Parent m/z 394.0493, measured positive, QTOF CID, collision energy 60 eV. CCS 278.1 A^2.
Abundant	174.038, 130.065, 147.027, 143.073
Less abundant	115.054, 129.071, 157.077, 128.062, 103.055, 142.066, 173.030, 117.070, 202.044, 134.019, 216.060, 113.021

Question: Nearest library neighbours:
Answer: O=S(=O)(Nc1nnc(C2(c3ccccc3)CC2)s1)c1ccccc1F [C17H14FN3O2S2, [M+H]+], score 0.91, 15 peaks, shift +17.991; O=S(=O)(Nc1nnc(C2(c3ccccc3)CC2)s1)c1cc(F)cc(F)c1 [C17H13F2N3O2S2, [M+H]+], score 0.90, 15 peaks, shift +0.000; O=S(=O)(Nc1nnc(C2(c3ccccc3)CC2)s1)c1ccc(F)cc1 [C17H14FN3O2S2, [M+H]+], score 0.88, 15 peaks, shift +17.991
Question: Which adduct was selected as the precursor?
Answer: [M+H]+
Question: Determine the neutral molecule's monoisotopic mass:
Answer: 393.0417
Question: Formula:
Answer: C17H13F2N3O2S2
Question: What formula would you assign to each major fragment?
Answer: 117.070 C9H9+, 115.054 C9H7+, 103.055 C8H7+
Question: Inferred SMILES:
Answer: O=S(=O)(Nc1nnc(C2(c3ccccc3)CC2)s1)c1ccc(F)c(F)c1
Question: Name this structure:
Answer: 3,4-difluoro-N-[5-(1-phenylcyclopropyl)-1,3,4-thiadiazol-2-yl]benzene-1-sulfonamide
